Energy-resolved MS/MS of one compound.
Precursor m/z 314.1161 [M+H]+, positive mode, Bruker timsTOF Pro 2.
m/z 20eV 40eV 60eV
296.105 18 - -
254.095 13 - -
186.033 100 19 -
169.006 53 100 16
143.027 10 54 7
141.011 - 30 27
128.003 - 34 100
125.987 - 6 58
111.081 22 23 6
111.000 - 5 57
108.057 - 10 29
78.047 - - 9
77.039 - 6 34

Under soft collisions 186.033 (C8H9ClNO2+) leads; under hard collisions 128.003 (C6H5ClO+) leads.
Question: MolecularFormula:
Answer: C15H20ClNO4
Question: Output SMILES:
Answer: CC(CC(=O)O)(NC(=O)c1ccc(Cl)c(OC)c1)C(C)C
